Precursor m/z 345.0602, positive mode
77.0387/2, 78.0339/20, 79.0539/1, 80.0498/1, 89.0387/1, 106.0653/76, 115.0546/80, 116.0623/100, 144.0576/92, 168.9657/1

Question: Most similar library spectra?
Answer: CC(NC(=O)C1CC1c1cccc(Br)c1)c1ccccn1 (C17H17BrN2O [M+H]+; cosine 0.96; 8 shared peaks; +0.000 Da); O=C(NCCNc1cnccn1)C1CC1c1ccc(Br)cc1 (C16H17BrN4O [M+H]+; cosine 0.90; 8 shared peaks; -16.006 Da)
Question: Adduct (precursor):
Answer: [M+H]+
Question: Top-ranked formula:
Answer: C17H17BrN2O
Question: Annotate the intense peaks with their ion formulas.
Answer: 144.0576 C10H8O+; 116.0623 C9H8+; 115.0546 C9H7+; 106.0653 C7H8N+; 78.0339 C5H4N+
Question: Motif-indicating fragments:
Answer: 77.0387 = phenyl
Question: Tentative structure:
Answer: CC(NC(=O)C1CC1c1ccc(Br)cc1)c1ccccn1
Question: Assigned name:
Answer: 2-(4-bromophenyl)-N-[1-(pyridin-2-yl)ethyl]cyclopropane-1-carboxamide
Question: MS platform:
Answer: Bruker timsTOF Pro 2
Question: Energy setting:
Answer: 60 eV
Question: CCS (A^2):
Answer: 180.6
